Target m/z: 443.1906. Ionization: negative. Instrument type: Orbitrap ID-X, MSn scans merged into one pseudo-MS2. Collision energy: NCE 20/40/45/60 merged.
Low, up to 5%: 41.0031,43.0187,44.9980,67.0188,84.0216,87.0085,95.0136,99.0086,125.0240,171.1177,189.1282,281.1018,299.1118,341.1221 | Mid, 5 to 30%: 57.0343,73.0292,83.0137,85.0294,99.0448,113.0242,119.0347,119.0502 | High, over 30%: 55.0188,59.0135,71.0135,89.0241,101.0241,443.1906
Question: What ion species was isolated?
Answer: [M-H]-
Question: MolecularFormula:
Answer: C21H32O10
Question: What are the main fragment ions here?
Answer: 71.0135 C3H3O2-, 59.0135 C2H3O2-, 55.0188 C3H3O-
Question: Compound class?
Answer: Sesquiterpenoids
Question: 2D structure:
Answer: CC(C=CC1(O)C2(C)COC1(C)CC(OC1OC(CO)C(O)C(O)C1O)C2)=CC(=O)O
Question: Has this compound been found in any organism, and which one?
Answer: Juniperus phoenicea
